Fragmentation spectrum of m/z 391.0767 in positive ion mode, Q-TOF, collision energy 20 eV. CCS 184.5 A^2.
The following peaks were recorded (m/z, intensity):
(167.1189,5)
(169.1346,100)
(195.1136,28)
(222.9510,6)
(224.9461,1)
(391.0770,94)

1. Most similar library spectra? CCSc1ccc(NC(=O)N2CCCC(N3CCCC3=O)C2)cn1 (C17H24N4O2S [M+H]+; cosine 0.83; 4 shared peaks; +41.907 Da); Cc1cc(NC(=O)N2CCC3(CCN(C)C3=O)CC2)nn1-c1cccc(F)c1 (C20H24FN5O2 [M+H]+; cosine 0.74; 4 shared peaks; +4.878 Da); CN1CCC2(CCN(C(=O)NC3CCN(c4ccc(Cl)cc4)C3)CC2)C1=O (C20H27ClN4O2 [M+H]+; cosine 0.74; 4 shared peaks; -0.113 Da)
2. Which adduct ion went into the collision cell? [M+H]+
3. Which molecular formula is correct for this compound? C17H19BrN4O2
4. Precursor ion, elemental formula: C17H20BrN4O2+
5. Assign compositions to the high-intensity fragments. 222.9510 C8H4BrN2O+, 195.1136 C10H15N2O2+, 169.1346 C9H17N2O+, 167.1189 C9H15N2O+
6. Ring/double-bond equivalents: 10
7. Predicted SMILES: CN1CCC2(CCN(C(=O)c3c[nH]c4ncc(Br)cc34)CC2)C1=O
8. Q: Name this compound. 8-{5-bromo-1H-pyrrolo[2,3-b]pyridine-3-carbonyl}-2-methyl-2,8-diazaspiro[4.5]decan-1-one
